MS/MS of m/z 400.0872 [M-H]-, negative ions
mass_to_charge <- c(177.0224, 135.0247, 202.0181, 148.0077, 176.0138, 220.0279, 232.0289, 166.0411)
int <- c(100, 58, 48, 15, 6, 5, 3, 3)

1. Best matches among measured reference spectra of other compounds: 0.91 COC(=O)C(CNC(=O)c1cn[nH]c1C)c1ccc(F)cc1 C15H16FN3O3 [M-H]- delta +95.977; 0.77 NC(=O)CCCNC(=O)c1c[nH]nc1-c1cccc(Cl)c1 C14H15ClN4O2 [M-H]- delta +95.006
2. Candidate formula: C20H17ClFN3O3
3. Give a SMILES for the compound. COC(=O)C(CNC(=O)c1c[nH]nc1-c1ccc(Cl)cc1)c1ccc(F)cc1
4. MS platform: Bruker timsTOF Pro 2
5. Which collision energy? 60 eV
6. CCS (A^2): 198.0
